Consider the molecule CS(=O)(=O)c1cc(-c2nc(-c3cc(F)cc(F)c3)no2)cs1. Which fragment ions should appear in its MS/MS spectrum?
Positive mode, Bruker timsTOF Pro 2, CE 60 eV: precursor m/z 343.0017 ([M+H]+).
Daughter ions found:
**TALL, > 30 %** 188.9682, 109.9821, 81.9873
**MEDIUM, 5–30 %** 97.9814, 69.9889, 68.9800
Ion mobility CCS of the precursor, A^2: 177.8
